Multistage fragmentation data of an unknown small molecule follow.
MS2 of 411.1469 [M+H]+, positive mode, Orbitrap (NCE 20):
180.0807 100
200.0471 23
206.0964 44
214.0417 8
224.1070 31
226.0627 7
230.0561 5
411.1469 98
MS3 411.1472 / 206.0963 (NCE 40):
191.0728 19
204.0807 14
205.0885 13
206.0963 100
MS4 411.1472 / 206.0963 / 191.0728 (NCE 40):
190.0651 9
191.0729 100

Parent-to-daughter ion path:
C23H24ClN2O3+, minus C8H12ClNO3 gives C15H12N+, minus CH3 gives C14H9N+
Q: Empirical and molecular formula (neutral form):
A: C23H23ClN2O3
Q: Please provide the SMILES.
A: COc1cc(NCC(O)Cn2c3ccccc3c3ccccc32)c(OC)cc1Cl
